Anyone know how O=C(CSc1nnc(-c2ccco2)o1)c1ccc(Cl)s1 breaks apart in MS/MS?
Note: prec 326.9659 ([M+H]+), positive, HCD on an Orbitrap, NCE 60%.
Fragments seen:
HIGH [above 30% of base peak]: 93.0205,95.0123,144.9505 [C5H2ClOS+],130.9712 [C5H4ClS+],107.0235 [C5H3N2O+]
MID [5-30%]: 148.9277,44.9791 [CHS+],135.0185 [C6H3N2O2+]
